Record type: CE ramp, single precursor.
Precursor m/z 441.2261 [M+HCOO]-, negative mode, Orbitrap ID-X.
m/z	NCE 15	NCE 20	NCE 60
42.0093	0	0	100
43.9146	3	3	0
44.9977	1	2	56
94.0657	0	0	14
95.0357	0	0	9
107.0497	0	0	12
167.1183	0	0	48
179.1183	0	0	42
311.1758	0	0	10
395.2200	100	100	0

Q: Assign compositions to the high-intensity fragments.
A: 395.2200 C21H27N6O2-, 311.1758 C19H23N2O2-, 179.1183 C10H15N2O-, 167.1183 C9H15N2O-, 107.0497 C7H7O-, 94.0657 C6H8N-
Q: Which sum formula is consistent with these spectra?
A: C21H28N6O2
Q: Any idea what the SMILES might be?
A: C1Cn2nnnc2CCC1C(=O)NC1CCN(C(=O)CCc2ccccc2)CC1
